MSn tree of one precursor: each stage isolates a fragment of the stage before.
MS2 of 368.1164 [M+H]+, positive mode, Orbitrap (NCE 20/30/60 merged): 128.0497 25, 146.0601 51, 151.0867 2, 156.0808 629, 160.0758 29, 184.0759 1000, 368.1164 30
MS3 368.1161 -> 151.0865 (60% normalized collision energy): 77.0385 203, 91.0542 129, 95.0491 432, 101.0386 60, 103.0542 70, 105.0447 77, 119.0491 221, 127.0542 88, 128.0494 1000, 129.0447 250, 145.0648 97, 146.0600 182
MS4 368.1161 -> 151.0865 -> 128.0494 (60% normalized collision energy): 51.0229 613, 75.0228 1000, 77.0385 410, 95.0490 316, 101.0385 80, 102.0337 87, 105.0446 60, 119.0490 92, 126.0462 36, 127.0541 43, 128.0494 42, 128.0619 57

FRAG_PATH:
C20H19ClN3O2+ -(C12H8ClNO)-> C8H11N2O+
Formula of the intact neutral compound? C20H18ClN3O2. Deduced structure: O=C(CCc1ccc2ccccc2n1)NCC(=O)Nc1ccc(Cl)cc1.
